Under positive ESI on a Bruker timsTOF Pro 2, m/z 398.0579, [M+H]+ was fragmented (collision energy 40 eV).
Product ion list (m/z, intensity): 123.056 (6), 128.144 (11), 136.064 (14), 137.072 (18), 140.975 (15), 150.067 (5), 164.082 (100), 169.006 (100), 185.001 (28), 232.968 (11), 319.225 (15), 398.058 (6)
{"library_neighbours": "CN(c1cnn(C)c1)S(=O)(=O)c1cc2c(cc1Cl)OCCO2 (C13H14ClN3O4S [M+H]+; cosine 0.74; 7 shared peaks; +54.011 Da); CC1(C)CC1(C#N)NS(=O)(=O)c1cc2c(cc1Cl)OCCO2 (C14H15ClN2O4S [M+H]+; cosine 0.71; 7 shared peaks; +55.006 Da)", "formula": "C16H16ClN3O5S", "precursor_ion": "C16H17ClN3O5S+", "fragments": "232.968 C8H6ClO4S+; 185.001 C6H5N2O3S+; 169.006 C8H6ClO2+; 164.082 C8H10N3O+; 137.072 C7H9N2O+", "smiles": "O=c1c2c(ncn1C)CN(S(=O)(=O)c1cc3c(cc1Cl)OCCO3)CC2"}
